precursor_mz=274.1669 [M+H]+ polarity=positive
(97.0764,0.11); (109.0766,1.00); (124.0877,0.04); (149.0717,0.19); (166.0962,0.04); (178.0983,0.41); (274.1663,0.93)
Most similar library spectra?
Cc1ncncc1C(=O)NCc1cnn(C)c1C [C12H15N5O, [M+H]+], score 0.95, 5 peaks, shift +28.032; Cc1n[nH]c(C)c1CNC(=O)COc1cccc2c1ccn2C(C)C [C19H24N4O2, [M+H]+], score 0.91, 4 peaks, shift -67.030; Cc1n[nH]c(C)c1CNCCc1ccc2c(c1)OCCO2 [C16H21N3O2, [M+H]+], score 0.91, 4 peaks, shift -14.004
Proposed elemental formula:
C14H19N5O
Report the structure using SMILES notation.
Cc1c(CNC(=O)c2cncnc2C(C)C)cnn1C
Library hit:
N-[(1,5-dimethyl-1H-pyrazol-4-yl)methyl]-4-(propan-2-yl)pyrimidine-5-carboxamide
Instrument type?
Bruker timsTOF Pro 2
CE:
20 eV
Collision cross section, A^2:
173.2
